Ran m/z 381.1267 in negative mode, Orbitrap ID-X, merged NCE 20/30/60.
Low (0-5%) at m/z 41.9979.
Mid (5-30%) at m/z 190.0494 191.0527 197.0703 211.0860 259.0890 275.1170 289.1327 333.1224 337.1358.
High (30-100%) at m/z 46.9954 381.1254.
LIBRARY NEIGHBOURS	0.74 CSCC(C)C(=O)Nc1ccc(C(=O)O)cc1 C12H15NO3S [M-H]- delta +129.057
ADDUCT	[M-H]-
CANDIDATE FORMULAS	C17H26F3O2PS (-0.9 ppm), C10H24F2N4O7S (+1.6 ppm), C21H22N2O3S (-3.0 ppm); 64 CHNOPSFCl formulas within 5 ppm
FORMULA	C21H22N2O3S
PRECURSOR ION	C21H21N2O3S-
FRAGMENTS	333.1224 C20H17N2O3-; 289.1327 C19H17N2O-; 46.9954 CH3S-
NEUTRAL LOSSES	CH4S (methanethiol) to 333.1224
DIAGNOSTIC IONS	41.9979 = cyanate
RDBE	12
SMILES	CSCCC(NC(=O)c1ccc2ccn(Cc3ccccc3)c2c1)C(=O)O
